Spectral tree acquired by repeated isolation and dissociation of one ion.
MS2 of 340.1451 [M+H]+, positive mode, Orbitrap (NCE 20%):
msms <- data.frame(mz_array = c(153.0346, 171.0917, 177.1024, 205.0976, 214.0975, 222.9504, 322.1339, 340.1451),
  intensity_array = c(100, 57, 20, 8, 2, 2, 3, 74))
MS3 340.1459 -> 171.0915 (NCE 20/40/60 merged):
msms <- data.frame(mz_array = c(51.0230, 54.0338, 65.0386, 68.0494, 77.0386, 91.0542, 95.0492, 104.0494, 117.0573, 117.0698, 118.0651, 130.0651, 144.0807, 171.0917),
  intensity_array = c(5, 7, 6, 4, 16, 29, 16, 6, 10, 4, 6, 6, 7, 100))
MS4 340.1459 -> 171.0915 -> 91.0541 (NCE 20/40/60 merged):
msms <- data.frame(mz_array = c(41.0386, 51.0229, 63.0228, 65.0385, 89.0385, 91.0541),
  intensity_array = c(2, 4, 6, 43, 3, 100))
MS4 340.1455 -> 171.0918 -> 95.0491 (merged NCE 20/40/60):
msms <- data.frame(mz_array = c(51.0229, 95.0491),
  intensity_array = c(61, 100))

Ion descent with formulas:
C19H19FN3O2+ -(C8H8FNO2)-> C11H11N2+ -(C4H4N2)-> C7H7+
{"formula": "C19H18FN3O2", "smiles": "COc1ccc(C(=O)NCCc2ccn(-c3ccccc3)n2)c(F)c1"}
